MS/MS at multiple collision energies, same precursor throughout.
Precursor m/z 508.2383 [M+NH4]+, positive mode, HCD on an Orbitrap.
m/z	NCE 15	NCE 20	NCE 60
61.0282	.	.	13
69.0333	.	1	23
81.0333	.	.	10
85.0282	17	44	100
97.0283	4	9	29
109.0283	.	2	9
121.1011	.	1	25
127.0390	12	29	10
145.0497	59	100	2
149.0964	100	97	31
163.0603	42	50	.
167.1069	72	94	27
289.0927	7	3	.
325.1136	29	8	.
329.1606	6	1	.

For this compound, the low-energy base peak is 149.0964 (C10H13O+) and the high-energy base peak is 85.0282 (C4H5O2+).
Question: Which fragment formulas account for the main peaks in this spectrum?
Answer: 325.1136 C12H21O10+, 167.1069 C10H15O2+, 163.0603 C6H11O5+, 149.0964 C10H13O+, 145.0497 C6H9O4+, 127.0390 C6H7O3+, 121.1011 C9H13+, 97.0283 C5H5O2+
Question: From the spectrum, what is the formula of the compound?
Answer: C22H34O12
Question: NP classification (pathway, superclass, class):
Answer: Terpenoids / Monoterpenoids / Secoiridoid monoterpenoids
Question: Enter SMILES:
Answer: CC1=C(C(=O)OC2OC(COC3OC(CO)C(O)C(O)C3O)C(O)C(O)C2O)C(C)(C)CC=C1
Question: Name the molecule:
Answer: jasminoside R
